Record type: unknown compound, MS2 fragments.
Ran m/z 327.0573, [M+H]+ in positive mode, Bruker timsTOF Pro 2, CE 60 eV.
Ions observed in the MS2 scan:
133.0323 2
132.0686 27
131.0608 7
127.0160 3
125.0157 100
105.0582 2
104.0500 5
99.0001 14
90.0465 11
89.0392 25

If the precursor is [M+H]+, then M = 327.0573 - 1.0073 = 326.0500 Da.
Accurate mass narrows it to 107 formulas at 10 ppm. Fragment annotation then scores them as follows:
C15H10F4N2S -0.2 ppm, 100%
C14H13Cl2FN4 -0.3 ppm, 100%
C13H7FN8S +0.6 ppm, 100%
C14H15ClN2O3S +2.6 ppm, 100%
In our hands C14H15ClN2O3S and C15H10F4N2S covered the product ions equally; we went with C14H15ClN2O3S (+2.6 ppm, RDBE 8).
Proposed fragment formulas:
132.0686 C8H8N2+, loss of C6H8ClO3S
131.0608 C8H7N2+, loss of C6H9ClO3S
125.0157 C7H6Cl+, loss of C7H10N2O3S; chlorobenzyl
90.0465 C7H6+, loss of C7H10ClN2O3S
89.0392 C7H5+, loss of C7H11ClN2O3S
The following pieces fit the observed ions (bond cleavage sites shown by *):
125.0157 *Cc1ccccc1Cl
90.0465 *Cc1ccccc1*
89.0392 *Cc1ccccc1*
The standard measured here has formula C14H15ClN2O3S and structure O=S1(=O)CCC(Cc2nc(Cc3ccccc3Cl)no2)C1.
